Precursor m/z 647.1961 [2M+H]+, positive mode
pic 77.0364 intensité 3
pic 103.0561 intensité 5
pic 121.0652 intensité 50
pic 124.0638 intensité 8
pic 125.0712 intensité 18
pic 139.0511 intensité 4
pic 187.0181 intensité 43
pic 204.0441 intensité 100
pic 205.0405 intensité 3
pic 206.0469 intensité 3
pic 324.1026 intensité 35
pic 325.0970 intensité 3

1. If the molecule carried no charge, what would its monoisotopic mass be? 323.0940
2. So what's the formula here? C14H17N3O4S
3. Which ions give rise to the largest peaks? 125.0712 C6H9N2O+, 121.0652 C8H9O+
4. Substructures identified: phenol; sulfonamide; benzene ring; pyrazole
5. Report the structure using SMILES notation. CC(NS(=O)(=O)c1cnn2c1OCCC2)c1cccc(O)c1
6. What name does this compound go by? N-[(1R)-1-(3-hydroxyphenyl)ethyl]-5H,6H,7H-pyrazolo[3,2-b][1,3]oxazine-3-sulfonamide
7. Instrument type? Bruker timsTOF Pro 2
8. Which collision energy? 60 eV
9. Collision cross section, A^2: 240.3
